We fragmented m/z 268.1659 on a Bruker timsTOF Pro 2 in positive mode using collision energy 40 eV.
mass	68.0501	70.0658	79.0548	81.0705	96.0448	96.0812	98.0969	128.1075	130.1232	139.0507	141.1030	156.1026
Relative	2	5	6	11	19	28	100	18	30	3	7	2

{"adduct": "[M+H]+", "neutral_mass": "267.1583", "precursor_ion": "C13H22N3O3+", "fragments": "130.1232 C7H16NO+; 128.1075 C7H14NO+; 98.0969 C6H12N+; 96.0812 C6H10N+; 96.0448 C5H6NO+", "formula": "C13H21N3O3", "rdbe": "5", "groups": "methoxy; urea; piperidine", "smiles": "COCC1CCCCN1C(=O)NCc1cnc(C)o1"}
